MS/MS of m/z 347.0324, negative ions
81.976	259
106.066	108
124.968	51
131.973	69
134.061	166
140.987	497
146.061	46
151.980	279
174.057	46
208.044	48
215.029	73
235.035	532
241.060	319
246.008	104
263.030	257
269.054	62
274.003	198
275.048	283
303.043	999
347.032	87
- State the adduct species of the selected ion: [M-H]-
- State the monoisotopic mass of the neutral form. 348.0392
- Deduce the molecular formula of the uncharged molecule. C13H11F3N2O4S
- Loss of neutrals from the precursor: CO2 (carbon dioxide) to 303.043
- Contained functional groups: carboxylic acid; amide; furan; thiazole; trifluoromethyl
- Which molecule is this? 5-({1-[4-(trifluoromethyl)-1,3-thiazol-2-yl]propyl}carbamoyl)furan-3-carboxylic acid
- In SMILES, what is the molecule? OC(=O)c1coc(C(=O)NC(CC)c2nc(C(F)(F)F)cs2)c1
- Instrument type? Bruker timsTOF Pro 2
- Which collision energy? 20/40/60 eV combined
- Collision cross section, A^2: 187.3
